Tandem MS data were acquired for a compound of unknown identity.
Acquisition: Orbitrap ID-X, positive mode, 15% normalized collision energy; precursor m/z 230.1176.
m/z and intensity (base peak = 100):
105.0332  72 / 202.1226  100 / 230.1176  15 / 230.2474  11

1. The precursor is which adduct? [M+H-H2O]+
2. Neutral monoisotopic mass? 247.1208
3. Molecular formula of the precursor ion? C14H16NO2+
4. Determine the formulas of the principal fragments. 202.1226 C13H16NO+; 105.0332 C7H5O+
5. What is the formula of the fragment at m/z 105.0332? C7H5O+
6. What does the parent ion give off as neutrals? CO (carbon monoxide) to 202.1226
7. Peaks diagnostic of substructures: 105.0332 = benzoyl
8. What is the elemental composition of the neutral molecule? C14H17NO3
9. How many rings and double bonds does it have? 7
10. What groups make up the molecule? carboxylic acid; amide; benzene ring; piperidine
11. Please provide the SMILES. CC1(C(=O)O)CCCN(C(=O)c2ccccc2)C1
12. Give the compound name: 1-benzoyl-3-methylpiperidine-3-carboxylic acid
